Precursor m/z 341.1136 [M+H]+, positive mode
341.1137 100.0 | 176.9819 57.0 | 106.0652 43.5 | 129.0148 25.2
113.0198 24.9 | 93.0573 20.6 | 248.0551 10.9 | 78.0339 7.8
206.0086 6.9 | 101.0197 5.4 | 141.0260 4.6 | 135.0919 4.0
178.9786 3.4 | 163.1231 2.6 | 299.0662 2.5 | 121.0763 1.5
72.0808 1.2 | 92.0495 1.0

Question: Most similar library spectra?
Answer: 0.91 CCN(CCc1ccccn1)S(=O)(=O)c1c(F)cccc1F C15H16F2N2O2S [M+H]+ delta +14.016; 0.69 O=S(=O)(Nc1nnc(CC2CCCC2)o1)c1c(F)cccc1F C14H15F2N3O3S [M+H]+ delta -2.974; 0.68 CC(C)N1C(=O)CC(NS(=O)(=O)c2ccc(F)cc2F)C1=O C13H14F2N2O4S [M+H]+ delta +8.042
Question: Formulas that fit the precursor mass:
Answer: C17H22FO2PS (+0.3 ppm), C16H18F2N2O2S (+1.8 ppm), C13H16F4N2O4 (+5.0 ppm), C14H22ClFO6 (-7.6 ppm); 87 CHNOPSFCl formulas within 10 ppm
Question: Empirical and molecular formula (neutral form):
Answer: C16H18F2N2O2S
Question: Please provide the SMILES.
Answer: CCCN(CCc1ccccn1)S(=O)(=O)c1ccc(F)cc1F
Question: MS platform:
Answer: Bruker timsTOF Pro 2
Question: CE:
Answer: 20/40/60 eV combined
Question: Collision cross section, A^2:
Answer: 169.9
